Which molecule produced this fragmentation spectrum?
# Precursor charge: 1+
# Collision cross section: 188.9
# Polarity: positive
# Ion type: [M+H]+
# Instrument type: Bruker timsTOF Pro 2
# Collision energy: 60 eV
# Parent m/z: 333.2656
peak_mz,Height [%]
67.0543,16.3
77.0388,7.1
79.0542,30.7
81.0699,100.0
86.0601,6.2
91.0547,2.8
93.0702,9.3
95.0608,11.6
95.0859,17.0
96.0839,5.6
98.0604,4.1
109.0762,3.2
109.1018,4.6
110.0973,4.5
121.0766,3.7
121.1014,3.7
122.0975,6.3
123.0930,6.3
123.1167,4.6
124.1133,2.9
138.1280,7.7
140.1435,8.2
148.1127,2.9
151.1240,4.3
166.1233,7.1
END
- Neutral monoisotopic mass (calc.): 332.2576
- Parent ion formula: C19H33N4O+
- Can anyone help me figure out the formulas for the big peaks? 140.1435 C9H18N+; 138.1280 C9H16N+; 95.0859 C7H11+; 95.0608 C5H7N2+; 93.0702 C7H9+; 81.0699 C6H9+; 79.0542 C6H7+; 67.0543 C5H7+
- Give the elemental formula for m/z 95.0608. C5H7N2+
- To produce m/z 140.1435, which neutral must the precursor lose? C10H15N3O
- Write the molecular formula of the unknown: C19H32N4O
- Anyone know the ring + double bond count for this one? 6
- Annotated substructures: urea; pyrrolidine; pyrazole
- Best-matching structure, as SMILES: CC(C)C(CNC(=O)N1CCC2(CCCCC2)C1)c1ccnn1C
